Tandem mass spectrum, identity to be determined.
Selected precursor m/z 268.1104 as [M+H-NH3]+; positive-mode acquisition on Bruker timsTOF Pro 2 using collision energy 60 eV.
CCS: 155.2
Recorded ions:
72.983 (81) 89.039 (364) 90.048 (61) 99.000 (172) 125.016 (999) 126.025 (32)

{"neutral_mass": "284.1292", "precursor_ion": "C14H19ClNO2+", "fragments": "126.025 C7H7Cl+, 125.016 C7H6Cl+, 90.048 C7H6+, 89.039 C7H5+", "diagnostic_ions": "125.016 = chlorobenzyl", "formula": "C14H21ClN2O2", "rdbe": "5", "groups": "amide; alcohol; primary amine; benzene ring; aryl chloride", "smiles": "CCN(Cc1ccccc1Cl)C(=O)CC(CN)CO"}
